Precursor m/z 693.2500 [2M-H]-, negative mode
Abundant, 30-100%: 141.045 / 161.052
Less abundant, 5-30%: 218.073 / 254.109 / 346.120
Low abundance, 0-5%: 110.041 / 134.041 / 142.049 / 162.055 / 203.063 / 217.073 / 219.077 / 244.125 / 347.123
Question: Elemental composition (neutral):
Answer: C17H18FN3O4
Question: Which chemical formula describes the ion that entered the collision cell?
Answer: C34H35F2N6O8-
Question: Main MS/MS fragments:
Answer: 218.073 C11H9FN3O-; 161.052 C9H6FN2-; 141.045 C9H5N2-
Question: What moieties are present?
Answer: carboxylic acid; amide; benzene ring; pyrazole; aryl fluoride
Question: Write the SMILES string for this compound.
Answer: O=C(O)CN(C(=O)c1ccn(-c2ccccc2F)n1)C1CCOCC1
Question: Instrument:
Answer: Bruker timsTOF Pro 2
Question: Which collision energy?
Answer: 60 eV
Question: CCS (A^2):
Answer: 250.4
